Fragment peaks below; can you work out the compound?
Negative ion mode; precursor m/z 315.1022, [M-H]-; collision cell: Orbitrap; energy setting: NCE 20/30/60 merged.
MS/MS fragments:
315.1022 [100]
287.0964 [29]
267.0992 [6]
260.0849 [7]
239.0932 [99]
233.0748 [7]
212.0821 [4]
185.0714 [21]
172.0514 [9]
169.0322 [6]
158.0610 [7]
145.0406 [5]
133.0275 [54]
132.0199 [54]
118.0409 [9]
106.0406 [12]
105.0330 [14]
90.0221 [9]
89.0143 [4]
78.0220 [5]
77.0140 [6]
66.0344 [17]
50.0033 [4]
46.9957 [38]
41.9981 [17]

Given [M-H]-, one obtains M = 315.1022 + 1.0073 = 316.1095 Da.
Mass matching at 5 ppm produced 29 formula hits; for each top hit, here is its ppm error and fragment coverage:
C16H17ClN4O +1.2 ppm, 79%
C15H17N4O2P +1.8 ppm, 79%
C12H18FN4O3P -1.8 ppm, 64%
C14H13FN6O2 +3.4 ppm, 80%
C14H16N6OS -3.6 ppm, 99%
Note: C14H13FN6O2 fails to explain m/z 46.9957, but C14H16N6OS accounts for it as CH3S-.
The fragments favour C14H16N6OS (-3.6 ppm; RDBE 10).
MS2 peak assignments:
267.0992 C13H11N6O-, loss of methanethiol (CH4S)
66.0344 C4H4N-, loss of C10H11N5OS
46.9957 CH3S-, loss of C13H12N6O
41.9981 CNO-, loss of C13H15N5S; cyanate
Substructures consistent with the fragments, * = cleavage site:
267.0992 *CCC(C(=O)Nc1ccn2nnnc2c1)n1cccc1
66.0344 *n1cccc1
Note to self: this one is CSCCC(C(=O)Nc1ccn2nnnc2c1)n1cccc1, C14H16N6OS.
